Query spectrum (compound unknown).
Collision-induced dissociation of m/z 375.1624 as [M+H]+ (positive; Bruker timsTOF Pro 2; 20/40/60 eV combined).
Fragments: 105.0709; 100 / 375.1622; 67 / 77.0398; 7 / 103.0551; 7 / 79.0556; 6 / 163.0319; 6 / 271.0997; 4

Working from [M+H]+: M = 375.1624 - 1.0073 = 374.1551 Da.
Entry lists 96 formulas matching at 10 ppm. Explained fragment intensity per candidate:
C13H22N6O7 +0.3 ppm, 100%
C24H23ClN2 +0.4 ppm, 100%
C22H19FN4O +2.2 ppm, 100%
C14H18N10O3 -3.2 ppm, 100%
Fragment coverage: C22H19FN4O equals C13H22N6O7. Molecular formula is C22H19FN4O (+2.2 ppm, RDBE 15).
Identify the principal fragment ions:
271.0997 C14H12FN4O+, loss of C8H8
163.0319 C8H4FN2O+, loss of C14H16N2
We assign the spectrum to 6-fluoro-N-[(2-methylphenyl)methyl]-N-[(pyridin-3-yl)methyl]-1H-1,3-benzodiazole-4-carboxamide, formula C22H19FN4O, SMILES Cc1ccccc1CN(Cc1cccnc1)C(=O)c1cc(F)cc2[nH]cnc12.
